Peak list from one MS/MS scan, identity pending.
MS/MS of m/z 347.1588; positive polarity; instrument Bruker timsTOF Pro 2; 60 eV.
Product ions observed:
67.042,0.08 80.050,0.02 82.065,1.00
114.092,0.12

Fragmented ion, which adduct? [M+H]+
Propose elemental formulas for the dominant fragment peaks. 114.092 C6H12NO+; 82.065 C5H8N+; 67.042 C4H5N+
Deduce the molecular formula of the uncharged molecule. C16H21F3N2O3
Structure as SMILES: COC1CC(C(=O)NCCOc2ccccc2C(F)(F)F)N(C)C1
